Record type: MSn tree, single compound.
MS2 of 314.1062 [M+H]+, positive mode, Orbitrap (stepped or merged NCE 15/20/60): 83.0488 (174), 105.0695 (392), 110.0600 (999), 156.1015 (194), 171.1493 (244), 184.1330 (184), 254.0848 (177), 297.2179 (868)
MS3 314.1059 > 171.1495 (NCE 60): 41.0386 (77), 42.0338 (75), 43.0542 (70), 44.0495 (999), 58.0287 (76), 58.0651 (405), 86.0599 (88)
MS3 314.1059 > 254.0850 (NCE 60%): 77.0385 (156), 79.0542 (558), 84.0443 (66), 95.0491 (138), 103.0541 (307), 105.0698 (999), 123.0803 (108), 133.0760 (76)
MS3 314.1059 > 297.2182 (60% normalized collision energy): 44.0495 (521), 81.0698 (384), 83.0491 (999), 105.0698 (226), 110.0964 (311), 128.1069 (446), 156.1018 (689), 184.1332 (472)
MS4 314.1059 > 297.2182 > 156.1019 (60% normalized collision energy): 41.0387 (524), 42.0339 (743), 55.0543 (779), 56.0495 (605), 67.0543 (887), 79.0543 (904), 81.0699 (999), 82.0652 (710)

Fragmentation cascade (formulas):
C14H20NO5S+ -(C2H4O2)-> C12H16NO3S+
Question: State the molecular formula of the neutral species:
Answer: C14H19NO5S
Question: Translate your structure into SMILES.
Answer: Cc1ccc(S(=O)(=O)N2CCOC(CC(=O)O)C2)cc1C
